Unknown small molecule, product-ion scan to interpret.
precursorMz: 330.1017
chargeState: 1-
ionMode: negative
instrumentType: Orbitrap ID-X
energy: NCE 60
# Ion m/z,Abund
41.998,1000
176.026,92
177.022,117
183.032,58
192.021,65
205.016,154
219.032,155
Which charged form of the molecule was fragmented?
[M-H]-
Predicted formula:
C17H18ClN3O2
Give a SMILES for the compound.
n1(CC(=O)NC2CCCC2)cnc(-c2ccc(Cl)cc2)cc1=O
